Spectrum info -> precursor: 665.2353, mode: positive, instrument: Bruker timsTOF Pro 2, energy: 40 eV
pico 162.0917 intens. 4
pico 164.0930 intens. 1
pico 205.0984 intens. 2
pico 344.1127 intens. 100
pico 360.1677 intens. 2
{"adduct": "[2M+Na]+", "formula": "C17H15N5O2", "precursor_ion": "C34H30N10NaO4+", "fragments": "344.1127 C17H15N5NaO2+", "rdbe": "13", "smiles": "Cc1cccc(C(=O)Nc2ccc(-n3ccc(C(N)=O)n3)cc2)n1"}
